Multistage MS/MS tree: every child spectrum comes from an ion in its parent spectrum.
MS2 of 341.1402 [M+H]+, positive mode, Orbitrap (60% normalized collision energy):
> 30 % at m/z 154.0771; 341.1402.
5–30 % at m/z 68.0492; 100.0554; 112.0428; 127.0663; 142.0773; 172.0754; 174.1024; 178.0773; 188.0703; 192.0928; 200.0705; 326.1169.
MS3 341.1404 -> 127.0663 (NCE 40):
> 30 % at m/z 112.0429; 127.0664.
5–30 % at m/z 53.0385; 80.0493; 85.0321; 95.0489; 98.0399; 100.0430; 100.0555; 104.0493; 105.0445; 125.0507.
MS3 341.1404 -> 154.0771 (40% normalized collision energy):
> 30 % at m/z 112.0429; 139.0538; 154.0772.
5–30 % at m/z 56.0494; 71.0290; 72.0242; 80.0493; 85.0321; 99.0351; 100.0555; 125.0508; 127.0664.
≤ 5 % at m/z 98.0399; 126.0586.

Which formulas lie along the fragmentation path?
C18H18FN4O2+ -(C12H10N2O2)-> C6H8FN2+
C18H18FN4O2+ -(C11H9NO2)-> C7H9FN3+
Give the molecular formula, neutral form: C18H17FN4O2. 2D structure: CCc1ncnc(N2CC3C(=O)N(c4ccccc4)C(=O)C3C2)c1F.
